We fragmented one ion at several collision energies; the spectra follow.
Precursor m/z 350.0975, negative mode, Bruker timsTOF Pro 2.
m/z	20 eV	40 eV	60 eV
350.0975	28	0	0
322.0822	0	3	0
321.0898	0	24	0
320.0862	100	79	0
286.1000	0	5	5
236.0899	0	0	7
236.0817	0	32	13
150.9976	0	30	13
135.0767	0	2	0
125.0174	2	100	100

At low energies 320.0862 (C18H14N3OS-) dominates the spectrum; 125.0174 (C5H5N2S-) does so at high energies.
1. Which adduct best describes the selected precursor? [M-H]-
2. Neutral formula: C19H17N3O2S
3. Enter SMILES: Cc1c(C(=O)Nc2nc3c(s2)COCC3)cccc1-c1ccccn1
